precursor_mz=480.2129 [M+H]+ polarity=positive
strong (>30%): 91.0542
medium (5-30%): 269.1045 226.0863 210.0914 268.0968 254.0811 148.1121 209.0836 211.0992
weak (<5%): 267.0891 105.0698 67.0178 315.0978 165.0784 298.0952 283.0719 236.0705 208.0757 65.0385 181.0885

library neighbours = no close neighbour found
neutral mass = 479.2056
formula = C26H29N3O6
diagnostic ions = 91.0542 = benzyl/tropylium
name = Nicardipine
smiles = COC(=O)C1=C(C)NC(C)=C(C(=O)OCCN(C)Cc2ccccc2)C1c1cccc([N+](=O)[O-])c1
instrument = Orbitrap ID-X
collision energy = NCE 60
